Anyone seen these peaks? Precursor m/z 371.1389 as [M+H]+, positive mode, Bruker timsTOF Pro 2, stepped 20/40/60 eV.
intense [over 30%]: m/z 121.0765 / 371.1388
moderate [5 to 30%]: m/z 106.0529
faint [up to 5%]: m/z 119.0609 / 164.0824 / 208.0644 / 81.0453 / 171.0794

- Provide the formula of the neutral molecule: C18H19ClN6O
- What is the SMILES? Cc1cc(C)n(-c2ccc(Cl)c(C(=O)NC3CCn4ccnc4C3)n2)n1
